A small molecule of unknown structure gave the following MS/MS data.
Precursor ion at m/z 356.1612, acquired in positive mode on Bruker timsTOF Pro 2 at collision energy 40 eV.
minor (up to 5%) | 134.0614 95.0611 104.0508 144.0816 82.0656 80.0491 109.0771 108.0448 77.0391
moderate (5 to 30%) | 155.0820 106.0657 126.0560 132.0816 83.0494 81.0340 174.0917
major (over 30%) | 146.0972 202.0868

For [M+H]+ the neutral molecule weighs 356.1612 - 1.0073 = 355.1539.
Entry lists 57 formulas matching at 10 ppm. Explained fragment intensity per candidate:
C12H21N9O2S +0.1 ppm, 100%
C16H22FN3O5 -1.2 ppm, 100%
C19H21N3O4 +2.0 ppm, 100%
Tie-break: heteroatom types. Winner C19H21N3O4 (+2.0 ppm, RDBE 11); runner-up C12H21N9O2S needs more element kinds.
Subformula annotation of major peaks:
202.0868 C12H12NO2+, loss of C7H10N2O2
155.0820 C7H11N2O2+, loss of C12H11NO2
146.0972 C10H12N+, loss of C9H10N2O4
132.0816 C9H10N+, loss of C10H12N2O4
126.0560 C6H8NO2+, loss of C13H14N2O2
106.0657 C7H8N+, loss of C12H14N2O4
83.0494 C5H7O+, loss of C14H15N3O3
Suggested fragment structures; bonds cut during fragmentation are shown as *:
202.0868 *C(=O)C1CCCN(c2ccccc2)C1=O
155.0820 *N1CC(c2cc(CO)on2)C1
132.0816 *CCCN(*)c1ccccc1
106.0657 *CN(*)c1ccccc1
The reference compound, O=C(C1CCCN(c2ccccc2)C1=O)N1CC(c2cc(CO)on2)C1, has the formula C19H21N3O4.
